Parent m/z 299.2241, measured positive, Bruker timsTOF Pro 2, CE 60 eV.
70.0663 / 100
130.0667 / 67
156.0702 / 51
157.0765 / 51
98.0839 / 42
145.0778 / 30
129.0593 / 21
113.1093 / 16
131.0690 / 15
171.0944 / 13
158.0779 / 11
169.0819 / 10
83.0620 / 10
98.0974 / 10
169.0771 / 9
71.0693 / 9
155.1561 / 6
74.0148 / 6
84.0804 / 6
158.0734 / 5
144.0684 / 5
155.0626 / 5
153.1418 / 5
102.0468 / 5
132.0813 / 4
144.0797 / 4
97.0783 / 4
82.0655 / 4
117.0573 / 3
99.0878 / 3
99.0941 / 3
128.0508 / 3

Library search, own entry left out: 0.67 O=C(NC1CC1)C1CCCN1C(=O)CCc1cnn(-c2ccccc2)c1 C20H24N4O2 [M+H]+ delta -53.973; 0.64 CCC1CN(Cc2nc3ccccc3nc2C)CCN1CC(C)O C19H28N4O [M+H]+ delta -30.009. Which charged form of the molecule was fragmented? [M+H]+. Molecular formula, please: C18H26N4. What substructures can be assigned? tertiary amine; benzene ring; pyridine; piperazine. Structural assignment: CC(CCN1CCN(C)CC1)Nc1ccnc2ccccc12. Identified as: N-[4-(4-methylpiperazin-1-yl)butan-2-yl]quinolin-4-amine.
